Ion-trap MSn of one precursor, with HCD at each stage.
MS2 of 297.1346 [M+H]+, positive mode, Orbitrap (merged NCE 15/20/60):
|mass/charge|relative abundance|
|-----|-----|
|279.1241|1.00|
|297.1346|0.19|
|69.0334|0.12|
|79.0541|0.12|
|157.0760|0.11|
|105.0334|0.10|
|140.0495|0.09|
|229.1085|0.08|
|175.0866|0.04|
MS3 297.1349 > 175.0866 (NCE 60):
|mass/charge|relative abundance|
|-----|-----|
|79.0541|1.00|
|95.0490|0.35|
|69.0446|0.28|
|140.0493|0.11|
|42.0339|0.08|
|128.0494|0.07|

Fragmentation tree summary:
C16H17N4O2+ -(C6H6N2O)-> C10H11N2O+
{"formula": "C16H16N4O2", "smiles": "OC(c1ccccc1)c1cnn(Cc2noc(C3CC3)n2)c1"}
